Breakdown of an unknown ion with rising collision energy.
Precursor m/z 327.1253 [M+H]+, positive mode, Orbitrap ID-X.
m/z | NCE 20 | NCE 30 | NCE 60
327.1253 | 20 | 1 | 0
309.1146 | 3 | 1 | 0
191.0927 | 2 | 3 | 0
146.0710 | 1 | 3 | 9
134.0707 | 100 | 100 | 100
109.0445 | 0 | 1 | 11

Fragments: 134.0707 C7H8N3+; 109.0445 C7H6F+
Formula: C17H15FN4O2
Smiles: O=C(Cc1ccccc1F)NCC(=O)Nc1nc2ccccc2[nH]1
Name: N-{[(1H-1,3-BENZODIAZOL-2-YL)CARBAMOYL]METHYL}-2-(2-FLUOROPHENYL)ACETAMIDE
